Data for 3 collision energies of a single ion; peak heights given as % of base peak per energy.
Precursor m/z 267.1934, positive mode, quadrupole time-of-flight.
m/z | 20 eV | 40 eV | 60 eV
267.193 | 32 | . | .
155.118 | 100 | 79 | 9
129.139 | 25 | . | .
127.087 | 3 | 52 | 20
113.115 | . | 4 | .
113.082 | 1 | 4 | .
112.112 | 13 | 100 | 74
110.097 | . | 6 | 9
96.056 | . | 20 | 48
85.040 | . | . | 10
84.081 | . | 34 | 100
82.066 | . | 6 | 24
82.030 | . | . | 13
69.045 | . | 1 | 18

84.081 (C5H10N+) becomes the base peak at high energy, while 155.118 (C8H15N2O+) holds that role at low energy.
Adduct: [M+H]+
Fragments: 155.118 C8H15N2O+, 129.139 C7H17N2+, 127.087 C6H11N2O+, 112.112 C7H14N+, 96.056 C4H6N3+, 84.081 C5H10N+, 82.066 C5H8N+, 82.030 C4H4NO+
Formula: C12H22N6O
Name: 3-[(1-ethylpyrrolidin-2-yl)methyl]-1-[(1-methyl-1H-1,2,4-triazol-3-yl)methyl]urea
Smiles: CCN1CCCC1CNC(=O)NCc1ncn(C)n1
